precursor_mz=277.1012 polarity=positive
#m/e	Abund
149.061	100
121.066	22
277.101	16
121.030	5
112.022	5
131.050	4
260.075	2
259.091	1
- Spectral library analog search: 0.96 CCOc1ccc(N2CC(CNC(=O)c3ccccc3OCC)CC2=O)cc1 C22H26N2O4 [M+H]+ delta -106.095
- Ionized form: [M+H]+
- Which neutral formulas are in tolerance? C14H13F5 (+0.7 ppm), C14H16N2O2S (+2.4 ppm), C9H11F3N6O (-2.6 ppm), C13H21ClO2S (-4.2 ppm), C15H17O3P (+8.7 ppm); 36 CHNOPSFCl formulas within 10 ppm
- Based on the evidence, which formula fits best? C14H16N2O2S
- Main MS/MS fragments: 149.061 C9H9O2+; 121.066 C8H9O+; 121.030 C7H5O2+
- Give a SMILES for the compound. CCOc1ccccc1C(=O)NCc1csc(C)n1
- MS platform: Bruker timsTOF Pro 2
- Collision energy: 20 eV
- CCS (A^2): 162.7
